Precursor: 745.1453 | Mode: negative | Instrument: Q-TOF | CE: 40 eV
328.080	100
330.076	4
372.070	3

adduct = [2M-H]-
neutral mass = 373.0766
formula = C14H19N3O5S2
fragments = 328.080 C13H18N3O3S2-
groups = carboxylic acid, methoxy, sulfonamide, thiophene, pyrazole
smiles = O=S(=O)(Nc1c(C)nn(CCOC)c1C)c1cc(C)c(C(=O)O)s1
